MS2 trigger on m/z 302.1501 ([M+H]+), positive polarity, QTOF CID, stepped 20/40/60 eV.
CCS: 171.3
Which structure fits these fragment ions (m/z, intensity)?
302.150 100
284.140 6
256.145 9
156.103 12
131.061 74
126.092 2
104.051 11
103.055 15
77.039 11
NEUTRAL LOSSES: CH2O2 (formic acid (or H2O + CO)) to 256.145
FORMULA: C16H19N3O3
SMILES: CC1CN(C(=O)Cn2ncc3ccccc32)CCC1C(=O)O
